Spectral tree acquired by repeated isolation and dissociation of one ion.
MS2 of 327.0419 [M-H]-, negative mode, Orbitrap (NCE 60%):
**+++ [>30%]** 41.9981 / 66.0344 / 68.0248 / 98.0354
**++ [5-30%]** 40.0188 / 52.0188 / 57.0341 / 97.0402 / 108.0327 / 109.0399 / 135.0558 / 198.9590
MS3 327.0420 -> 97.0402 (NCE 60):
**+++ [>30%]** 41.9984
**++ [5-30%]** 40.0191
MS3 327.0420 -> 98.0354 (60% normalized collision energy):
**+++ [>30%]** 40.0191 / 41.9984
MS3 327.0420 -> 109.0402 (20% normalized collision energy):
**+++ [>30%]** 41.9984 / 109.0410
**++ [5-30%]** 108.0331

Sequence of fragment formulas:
C13H13Cl2N4O2- -(C9H8Cl2N2O)-> C4H5N2O-
C13H13Cl2N4O2- -(C10H9Cl2NO)-> C3H4N3O-
C13H13Cl2N4O2- -(C8H8Cl2N2O)-> C5H5N2O-
Q: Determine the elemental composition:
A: C13H14Cl2N4O2
Q: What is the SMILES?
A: CC(NC(=O)Cn1cc(CO)nn1)c1ccc(Cl)cc1Cl
